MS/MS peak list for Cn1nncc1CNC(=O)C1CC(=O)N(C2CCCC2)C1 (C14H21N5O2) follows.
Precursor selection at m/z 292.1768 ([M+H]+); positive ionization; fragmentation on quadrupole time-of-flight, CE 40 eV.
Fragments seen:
Tall, above 30% of base peak at m/z 68.050 [C4H6N+], 84.045 [C4H6NO+], 86.061 [C4H8NO+], 96.056 [C4H6N3+], 98.097 [C6H12N+], 112.040 [C5H6NO2+], 195.088 [C8H11N4O2+].
CCS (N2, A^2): 169.0
